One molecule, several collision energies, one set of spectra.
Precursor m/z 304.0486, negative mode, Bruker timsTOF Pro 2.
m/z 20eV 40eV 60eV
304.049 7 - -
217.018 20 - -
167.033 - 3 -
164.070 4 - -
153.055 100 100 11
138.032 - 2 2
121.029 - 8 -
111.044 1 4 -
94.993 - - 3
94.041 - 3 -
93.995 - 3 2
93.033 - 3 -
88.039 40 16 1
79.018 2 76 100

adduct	[M-H]-
formula	C11H15NO7S
smiles	COC(=O)c1c(C)oc(C)c1S(=O)(=O)N(C)CC(=O)O
